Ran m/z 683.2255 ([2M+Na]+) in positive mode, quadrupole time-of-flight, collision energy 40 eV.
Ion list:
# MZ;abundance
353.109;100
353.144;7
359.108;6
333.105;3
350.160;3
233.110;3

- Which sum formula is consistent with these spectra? C15H17F3N2O3
- Rings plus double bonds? 7
- Structure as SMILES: CN1CCOC2CN(C(=O)c3ccc(F)cc3OC(F)F)CC21
